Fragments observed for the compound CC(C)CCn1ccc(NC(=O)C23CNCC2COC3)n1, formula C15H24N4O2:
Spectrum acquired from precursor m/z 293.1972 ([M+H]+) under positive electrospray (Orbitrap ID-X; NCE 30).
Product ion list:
strong (over 30%): 140.070 [C7H10NO2+], 154.133 [C8H16N3+], 166.134 [C9H16N3+], 293.197 [C15H25N4O2+]. medium (5 to 30%): 44.049 [C2H6N+], 83.049 [C5H7O+], 111.044 [C6H7O2+], 112.075 [C6H10NO+], 250.155 [C13H20N3O2+], 275.187 [C15H23N4O+].
